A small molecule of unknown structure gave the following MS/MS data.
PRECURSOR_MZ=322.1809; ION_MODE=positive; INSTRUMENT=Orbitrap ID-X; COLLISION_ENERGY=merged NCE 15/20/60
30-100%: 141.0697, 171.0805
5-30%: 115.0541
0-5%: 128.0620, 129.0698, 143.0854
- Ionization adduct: [M+H]+
- Provide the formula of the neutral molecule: C21H23NO2
- Can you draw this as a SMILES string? COc1ccc(CCNCc2c(OC)ccc3ccccc23)cc1
